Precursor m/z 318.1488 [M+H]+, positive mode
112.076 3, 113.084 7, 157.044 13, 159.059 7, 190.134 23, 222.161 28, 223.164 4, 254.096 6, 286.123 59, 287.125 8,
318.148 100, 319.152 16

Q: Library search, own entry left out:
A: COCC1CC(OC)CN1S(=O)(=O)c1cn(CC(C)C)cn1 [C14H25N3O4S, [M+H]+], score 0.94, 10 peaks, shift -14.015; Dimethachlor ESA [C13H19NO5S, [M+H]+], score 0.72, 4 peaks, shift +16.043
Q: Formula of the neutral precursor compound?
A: C13H23N3O4S
Q: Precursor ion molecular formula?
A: C13H24N3O4S+
Q: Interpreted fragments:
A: 286.123 C12H20N3O3S+; 254.096 C11H16N3O2S+; 157.044 C6H9N2OS+; 113.084 C6H11NO+; 112.076 C6H10NO+
Q: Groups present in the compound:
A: methoxy; sulfonamide; pyrrolidine; imidazole
Q: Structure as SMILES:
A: n1cn(C(C)C)cc1S(=O)(=O)N1CC(OC)CC1COC
Q: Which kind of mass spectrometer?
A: Bruker timsTOF Pro 2
Q: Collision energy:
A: 20 eV
Q: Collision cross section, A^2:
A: 171.4
